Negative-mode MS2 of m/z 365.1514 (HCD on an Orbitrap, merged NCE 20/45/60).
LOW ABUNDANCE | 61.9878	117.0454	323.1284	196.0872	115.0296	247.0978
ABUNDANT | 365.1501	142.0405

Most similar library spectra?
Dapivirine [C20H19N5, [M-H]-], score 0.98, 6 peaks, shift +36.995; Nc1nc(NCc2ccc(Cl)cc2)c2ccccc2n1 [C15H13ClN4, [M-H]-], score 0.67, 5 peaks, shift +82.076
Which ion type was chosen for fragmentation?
[M-H]-
Assigned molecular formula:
C22H18N6
Proposed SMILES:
Cc1cc(C=CC#N)cc(C)c1Nc1ccnc(Nc2ccc(C#N)cc2)n1
Known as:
Rilpivirine
